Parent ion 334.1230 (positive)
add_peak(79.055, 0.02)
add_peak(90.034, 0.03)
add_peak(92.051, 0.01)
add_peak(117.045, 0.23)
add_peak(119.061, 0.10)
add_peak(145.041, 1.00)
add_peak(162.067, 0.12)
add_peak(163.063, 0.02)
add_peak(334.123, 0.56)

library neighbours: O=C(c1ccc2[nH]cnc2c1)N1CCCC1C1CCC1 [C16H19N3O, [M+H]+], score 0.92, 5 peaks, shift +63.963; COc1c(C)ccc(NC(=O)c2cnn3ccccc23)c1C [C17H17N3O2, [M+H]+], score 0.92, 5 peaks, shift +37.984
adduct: [M+H]+
neutral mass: 333.1147
candidate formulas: C16H19N3O3S (+3.0 ppm), C9H22ClFN5O3P (+7.3 ppm), C15H18F3NO4 (-9.2 ppm); 68 CHNOPSFCl formulas within 10 ppm
formula: C16H19N3O3S
precursor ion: C16H20N3O3S+
groups: amide; sulfone; benzene ring; imidazole
smiles: O=C(NC1CCS(=O)(=O)C2(CCC2)C1)c1ccc2[nH]cnc2c1
instrument: Bruker timsTOF Pro 2
collision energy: stepped 20/40/60 eV
ccs: 189.0
